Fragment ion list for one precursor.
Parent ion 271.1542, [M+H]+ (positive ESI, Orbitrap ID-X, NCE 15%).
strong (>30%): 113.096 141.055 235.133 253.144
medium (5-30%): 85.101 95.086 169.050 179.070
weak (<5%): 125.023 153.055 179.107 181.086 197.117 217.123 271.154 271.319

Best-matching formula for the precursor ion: C14H23O5+
Composition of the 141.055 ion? C7H9O3+
What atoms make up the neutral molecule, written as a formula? C14H22O5
Identify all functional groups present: phenol; alcohol
Output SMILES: c1(CC(O)C(C)C(O)C(C)C)cc(O)c(C)c(=O)o1
